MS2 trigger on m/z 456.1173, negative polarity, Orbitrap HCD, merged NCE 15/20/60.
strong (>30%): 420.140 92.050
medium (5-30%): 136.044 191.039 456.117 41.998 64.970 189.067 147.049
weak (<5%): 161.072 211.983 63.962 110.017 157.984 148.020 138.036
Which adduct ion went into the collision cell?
[M+Cl]-
Monoisotopic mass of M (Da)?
421.1472
MolecularFormula:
C20H24FN3O4S
Main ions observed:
420.140 C20H23FN3O4S-; 189.067 C10H9N2O2-; 161.072 C9H9N2O-; 136.044 C4H10NO2S-; 92.050 C6H6N-; 64.970 HO2S-; 63.962 O2S-; 41.998 CNO-
Canonical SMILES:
CCN(CC)S(=O)(=O)c1cc(C(=O)NC(C)C(=O)Nc2ccccc2)ccc1F
